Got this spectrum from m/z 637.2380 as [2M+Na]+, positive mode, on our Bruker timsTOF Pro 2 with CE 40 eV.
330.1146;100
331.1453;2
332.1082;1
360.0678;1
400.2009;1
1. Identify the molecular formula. C16H21NO3S
2. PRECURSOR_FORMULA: C32H42N2NaO6S2+
